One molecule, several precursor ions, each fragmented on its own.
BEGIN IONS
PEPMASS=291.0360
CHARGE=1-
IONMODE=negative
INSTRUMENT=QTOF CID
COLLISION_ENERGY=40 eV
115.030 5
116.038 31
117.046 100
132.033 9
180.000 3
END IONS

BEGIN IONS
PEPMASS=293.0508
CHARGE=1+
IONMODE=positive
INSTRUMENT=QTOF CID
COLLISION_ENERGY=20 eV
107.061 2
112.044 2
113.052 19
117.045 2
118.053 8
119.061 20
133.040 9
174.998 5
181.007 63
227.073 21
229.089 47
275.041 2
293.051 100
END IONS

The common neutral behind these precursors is 292.0433 from 291.0360 as [M-H]-, 292.0435 from 293.0508 as [M+H]+.
Question: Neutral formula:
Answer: C12H9FN4O2S
Question: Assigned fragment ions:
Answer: from the [M+H]+ precursor, 181.007 C7H5N2O2S+; 174.998 C5H4FN2O2S+; 118.053 C7H6N2+; 113.052 C5H6FN2+
Question: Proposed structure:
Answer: O=S(=O)(Nc1ccc(F)cn1)c1c[nH]c2ncccc12
